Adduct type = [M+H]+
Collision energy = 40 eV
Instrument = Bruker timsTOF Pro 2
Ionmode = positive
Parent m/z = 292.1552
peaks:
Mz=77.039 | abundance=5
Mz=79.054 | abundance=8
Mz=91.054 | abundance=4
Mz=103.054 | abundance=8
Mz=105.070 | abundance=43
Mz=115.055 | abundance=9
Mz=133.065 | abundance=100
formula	C16H21NO4
smiles	CCc1ccccc1C(=O)NCC1(C(=O)O)CCOCC1
